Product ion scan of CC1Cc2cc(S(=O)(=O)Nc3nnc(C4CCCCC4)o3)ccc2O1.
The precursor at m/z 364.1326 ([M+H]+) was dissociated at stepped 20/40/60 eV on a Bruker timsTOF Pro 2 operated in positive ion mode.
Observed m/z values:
77.039/0.100 C6H5+;79.055/0.137 C6H7+;103.055/0.133 C8H7+;105.071/0.125 C8H9+;107.050/0.024 C7H7O+;121.066/0.022 C8H9O+;133.066/0.760 C9H9O+;149.061/0.395;161.072/0.062;197.028/1.000 C9H9O3S+;364.133/0.956 C17H22N3O4S+
